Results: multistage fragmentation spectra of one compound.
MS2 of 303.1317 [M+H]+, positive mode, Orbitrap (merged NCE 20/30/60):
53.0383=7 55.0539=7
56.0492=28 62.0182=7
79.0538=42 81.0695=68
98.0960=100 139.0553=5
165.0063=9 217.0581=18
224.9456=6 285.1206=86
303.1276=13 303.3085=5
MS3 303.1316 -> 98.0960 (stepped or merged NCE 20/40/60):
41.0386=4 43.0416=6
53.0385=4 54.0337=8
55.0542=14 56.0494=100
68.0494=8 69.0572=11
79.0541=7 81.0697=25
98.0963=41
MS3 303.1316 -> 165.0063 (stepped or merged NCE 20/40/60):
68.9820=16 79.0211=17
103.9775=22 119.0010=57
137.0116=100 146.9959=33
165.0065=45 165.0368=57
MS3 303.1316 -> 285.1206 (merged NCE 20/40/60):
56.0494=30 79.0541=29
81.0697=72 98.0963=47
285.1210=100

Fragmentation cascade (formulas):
C14H18F3N2O2+ -(C8H6F3NO2)-> C6H12N+
C14H18F3N2O2+ -(H2O)-> C14H16F3N2O+
{"formula": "C14H17F3N2O2", "smiles": "O=C(NCCC(O)C1CC1)Nc1cccc(C(F)(F)F)c1"}
